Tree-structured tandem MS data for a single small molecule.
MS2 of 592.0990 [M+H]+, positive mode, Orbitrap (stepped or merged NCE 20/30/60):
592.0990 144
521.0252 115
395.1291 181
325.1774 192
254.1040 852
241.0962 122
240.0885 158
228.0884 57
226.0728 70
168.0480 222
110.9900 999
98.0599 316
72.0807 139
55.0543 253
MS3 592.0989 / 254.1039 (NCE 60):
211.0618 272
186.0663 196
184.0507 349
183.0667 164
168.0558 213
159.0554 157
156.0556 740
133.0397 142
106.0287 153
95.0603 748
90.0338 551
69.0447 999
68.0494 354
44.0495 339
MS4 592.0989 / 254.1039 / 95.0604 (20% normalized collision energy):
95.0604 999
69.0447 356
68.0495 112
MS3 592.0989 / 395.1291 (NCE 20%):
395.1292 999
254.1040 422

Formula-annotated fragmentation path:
C23H27IN7O2S+, minus C4H8IN gives C19H19N6O2S+
- MolecularFormula: C23H26IN7O2S
- Assigned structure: O=C(NCCCNc1nc(Nc2cccc(NC(=O)N3CCCC3)c2)ncc1I)c1cccs1
